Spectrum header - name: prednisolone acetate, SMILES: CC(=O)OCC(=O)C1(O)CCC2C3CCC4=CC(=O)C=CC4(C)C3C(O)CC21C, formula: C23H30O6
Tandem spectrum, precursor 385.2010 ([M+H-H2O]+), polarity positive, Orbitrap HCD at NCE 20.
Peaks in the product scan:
101.0231:25[C4H5O3+] 121.0646:17[C8H9O+] 135.0801:21[C9H11O+] 147.0803:100[C10H11O+] 171.0806:24[C12H11O+] 173.0961:36[C12H13O+] 223.1122:31[C16H15O+] 237.1279:25[C17H17O+] 239.1430:19[C17H19O+] 265.1590:20[C19H21O+] 279.1755:19[C20H23O+] 289.1597:34[C21H21O+] 307.1705:33[C21H23O2+] 325.1801:14[C21H25O3+] 385.2018:27[C23H29O5+]
